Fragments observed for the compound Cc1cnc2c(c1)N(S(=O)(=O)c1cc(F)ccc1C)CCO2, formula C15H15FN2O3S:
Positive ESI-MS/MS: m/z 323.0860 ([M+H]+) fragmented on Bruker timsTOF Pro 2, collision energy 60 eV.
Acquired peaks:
{"mz": [78.034, 80.050, 92.050, 93.058, 94.066, 95.073, 105.058, 107.061, 108.045, 109.053, 117.045, 121.077, 122.061, 123.068, 135.056, 149.072],
 "intensity": [3, 92, 5, 11, 80, 26, 3, 4, 52, 100, 3, 11, 37, 56, 11, 70]}
CCS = 167.8
